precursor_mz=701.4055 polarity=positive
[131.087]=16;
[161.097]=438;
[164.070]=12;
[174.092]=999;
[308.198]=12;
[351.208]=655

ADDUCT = [2M+H]+
NEUTRAL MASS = 350.1994
FORMULA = C22H26N2O2
FRAGMENTS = 351.208 C22H27N2O2+; 174.092 C11H12NO+; 161.097 C11H13O+
GROUPS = lactam; secondary amine; benzene ring
SMILES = CC1(C)Cc2cccc(CNCc3ccc(N4CCCC4=O)cc3)c2O1
INSTRUMENT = Bruker timsTOF Pro 2
COLLISION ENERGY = stepped 20/40/60 eV
CCS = 266.8
